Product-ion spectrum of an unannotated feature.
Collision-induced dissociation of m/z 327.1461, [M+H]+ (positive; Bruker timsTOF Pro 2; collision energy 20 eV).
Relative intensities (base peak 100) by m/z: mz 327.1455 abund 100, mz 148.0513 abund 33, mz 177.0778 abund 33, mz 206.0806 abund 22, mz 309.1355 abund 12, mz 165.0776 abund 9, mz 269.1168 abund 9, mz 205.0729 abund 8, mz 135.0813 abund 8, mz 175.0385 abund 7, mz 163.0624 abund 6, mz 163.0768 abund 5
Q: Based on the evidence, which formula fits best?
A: C17H18N4O3
Q: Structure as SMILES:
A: Cc1cccc(C)c1OCC(=O)NCc1nc(-c2ccco2)n[nH]1
